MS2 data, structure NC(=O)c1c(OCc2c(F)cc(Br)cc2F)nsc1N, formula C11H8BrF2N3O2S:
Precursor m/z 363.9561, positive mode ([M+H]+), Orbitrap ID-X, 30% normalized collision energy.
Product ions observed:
30-100%: [204.946]
5-30%: [129.011	320.951]
0-5%: [129.995	142.991	346.930]
